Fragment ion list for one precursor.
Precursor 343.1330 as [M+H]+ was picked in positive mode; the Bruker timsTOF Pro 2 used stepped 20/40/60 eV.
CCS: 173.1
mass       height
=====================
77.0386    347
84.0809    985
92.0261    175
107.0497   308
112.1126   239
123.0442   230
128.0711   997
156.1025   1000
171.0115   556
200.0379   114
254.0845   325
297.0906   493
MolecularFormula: C15H22N2O5S. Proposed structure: CCOC(=O)N1CCC(NS(=O)(=O)c2ccc(OC)cc2)CC1.
